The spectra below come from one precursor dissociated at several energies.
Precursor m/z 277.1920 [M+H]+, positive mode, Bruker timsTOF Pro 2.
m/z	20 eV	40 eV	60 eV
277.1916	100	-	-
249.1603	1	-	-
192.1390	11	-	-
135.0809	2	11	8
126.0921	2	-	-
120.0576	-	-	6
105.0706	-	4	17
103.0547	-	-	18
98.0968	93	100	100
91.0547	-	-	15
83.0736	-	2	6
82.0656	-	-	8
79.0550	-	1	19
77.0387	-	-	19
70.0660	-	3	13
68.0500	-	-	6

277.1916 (C16H25N2O2+) dominates at low energy and 98.0968 (C6H12N+) at high energy.
Q: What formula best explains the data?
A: C16H24N2O2
Q: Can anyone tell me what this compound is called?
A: 2-[cyclopropyl(ethyl)amino]-N-[2-(3-methoxyphenyl)ethyl]acetamide
Q: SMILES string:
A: CCN(CC(=O)NCCc1cccc(OC)c1)C1CC1
